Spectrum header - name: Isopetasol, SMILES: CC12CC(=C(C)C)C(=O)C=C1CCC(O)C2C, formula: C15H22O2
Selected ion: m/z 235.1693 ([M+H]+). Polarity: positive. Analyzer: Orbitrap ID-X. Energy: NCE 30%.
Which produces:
strong (> 30 %)	95.0855 [C7H11+] / 123.0804 [C8H11O+] / 217.1591 [C15H21O+] / 235.1697 [C15H23O2+] / 161.0963 [C11H13O+] / 137.0962 [C9H13O+] / 147.0806 [C10H11O+] / 175.1121 [C12H15O+]
medium (5–30 %)	189.1639 [C14H21+] / 163.1119 [C11H15O+] / 135.0805 [C9H11O+] / 149.0962 [C10H13O+] / 199.1483 [C15H19+] / 81.0698 [C6H9+] / 133.1013 [C10H13+] / 119.0857 [C9H11+] / 69.0698 [C5H9+] / 97.0648 [C6H9O+] / 147.1168 [C11H15+] / 105.0699 [C8H9+]
